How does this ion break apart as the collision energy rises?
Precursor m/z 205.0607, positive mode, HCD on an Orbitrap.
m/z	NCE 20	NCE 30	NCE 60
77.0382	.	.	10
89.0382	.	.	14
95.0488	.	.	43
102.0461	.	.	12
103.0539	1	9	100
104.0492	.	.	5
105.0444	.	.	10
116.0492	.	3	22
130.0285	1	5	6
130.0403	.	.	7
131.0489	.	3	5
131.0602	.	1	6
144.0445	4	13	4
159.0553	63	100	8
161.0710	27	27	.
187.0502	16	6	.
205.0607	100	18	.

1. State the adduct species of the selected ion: [M+H]+
2. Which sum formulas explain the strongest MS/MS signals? 187.0502 C10H7N2O2+, 161.0710 C9H9N2O+, 159.0553 C9H7N2O+, 144.0445 C9H6NO+
3. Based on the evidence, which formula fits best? C10H8N2O3
4. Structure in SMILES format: O=C(O)Cc1n[nH]c(=O)c2ccccc12
